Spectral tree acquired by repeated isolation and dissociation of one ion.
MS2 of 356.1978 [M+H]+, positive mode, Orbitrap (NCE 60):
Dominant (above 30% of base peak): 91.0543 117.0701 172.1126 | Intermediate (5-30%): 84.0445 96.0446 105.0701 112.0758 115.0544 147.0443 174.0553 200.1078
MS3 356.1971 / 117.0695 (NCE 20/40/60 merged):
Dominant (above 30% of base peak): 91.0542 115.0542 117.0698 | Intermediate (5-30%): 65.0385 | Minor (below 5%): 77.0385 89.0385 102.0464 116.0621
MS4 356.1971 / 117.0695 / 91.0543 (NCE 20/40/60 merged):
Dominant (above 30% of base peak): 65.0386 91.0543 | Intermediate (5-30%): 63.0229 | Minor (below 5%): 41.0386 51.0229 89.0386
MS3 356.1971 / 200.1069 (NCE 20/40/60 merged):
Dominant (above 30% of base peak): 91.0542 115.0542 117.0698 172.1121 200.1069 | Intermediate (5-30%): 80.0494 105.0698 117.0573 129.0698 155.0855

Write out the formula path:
C20H26N3O3+, minus C11H17N3O3 gives C9H9+, minus C2H2 gives C7H7+
C20H26N3O3+, minus C7H12N2O2 gives C13H14NO+
Formula: C20H25N3O3
Smiles: CC1(C(=O)NC2CC(=O)N(C3CC3c3ccccc3)C2)CCC(=O)NC1
